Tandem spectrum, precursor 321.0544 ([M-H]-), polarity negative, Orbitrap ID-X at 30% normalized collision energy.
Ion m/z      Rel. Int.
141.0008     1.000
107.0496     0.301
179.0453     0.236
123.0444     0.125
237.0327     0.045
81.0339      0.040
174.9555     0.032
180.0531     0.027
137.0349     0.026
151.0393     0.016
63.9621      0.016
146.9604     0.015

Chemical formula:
C14H14N2O5S
Write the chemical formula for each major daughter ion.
179.0453 C8H7N2O3-, 141.0008 C6H5O2S-, 81.0339 C5H5O-
Rings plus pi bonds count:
9
Candidate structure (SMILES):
CC(=NNS(=O)(=O)c1ccccc1)c1c(O)cc(C)oc1=O
